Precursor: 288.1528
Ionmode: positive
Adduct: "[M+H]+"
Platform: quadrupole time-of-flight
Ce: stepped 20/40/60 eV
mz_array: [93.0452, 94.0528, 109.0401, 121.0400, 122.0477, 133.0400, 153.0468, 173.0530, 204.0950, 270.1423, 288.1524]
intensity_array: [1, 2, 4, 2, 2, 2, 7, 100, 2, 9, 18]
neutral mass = 287.1445
precursor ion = C13H20F2N3O2+
fragments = 270.1423 C13H18F2N3O+; 173.0530 C7H7F2N2O+; 109.0401 C5H5N2O+
neutral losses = H2O (water) to 270.1423
formula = C13H19F2N3O2
rdbe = 5
groups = amide; alcohol; pyrazole
smiles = Cc1nn(CC(F)F)cc1C(=O)N(C)C1CCCC1O
name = rac-1-(2,2-difluoroethyl)-N-[(1R,2R)-2-hydroxycyclopentyl]-N,3-dimethyl-1H-pyrazole-4-carboxamide
